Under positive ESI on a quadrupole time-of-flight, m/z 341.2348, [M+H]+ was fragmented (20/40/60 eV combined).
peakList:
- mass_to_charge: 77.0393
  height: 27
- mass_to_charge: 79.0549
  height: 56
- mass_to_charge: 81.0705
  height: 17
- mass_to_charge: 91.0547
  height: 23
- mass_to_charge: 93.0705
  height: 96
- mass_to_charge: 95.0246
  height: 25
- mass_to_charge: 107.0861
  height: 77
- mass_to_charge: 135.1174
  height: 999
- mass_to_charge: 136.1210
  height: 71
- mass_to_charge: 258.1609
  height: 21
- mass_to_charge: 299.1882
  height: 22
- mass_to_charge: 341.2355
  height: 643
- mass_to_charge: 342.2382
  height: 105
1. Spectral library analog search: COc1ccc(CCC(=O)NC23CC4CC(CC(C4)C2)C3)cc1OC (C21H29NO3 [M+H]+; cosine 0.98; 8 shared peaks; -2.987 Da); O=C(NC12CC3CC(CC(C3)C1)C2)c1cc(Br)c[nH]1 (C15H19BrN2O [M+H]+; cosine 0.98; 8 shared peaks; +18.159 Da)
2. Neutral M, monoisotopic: 340.2263
3. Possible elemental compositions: C18H33N2O2P (-1.3 ppm), C12H30ClFN8 (+2.7 ppm), C20H28N4O (+3.6 ppm), C14H33FN4O2S (-9.7 ppm); 19 CHNOPSFCl formulas within 10 ppm
4. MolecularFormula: C20H28N4O
5. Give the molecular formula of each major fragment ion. 135.1174 C10H15+; 107.0861 C8H11+; 93.0705 C7H9+; 79.0549 C6H7+
6. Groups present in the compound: amide; nitrile; pyrazole
7. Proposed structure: CC(C)n1nccc1C(=O)N(CCC#N)C12CC3CC(CC(C3)C1)C2
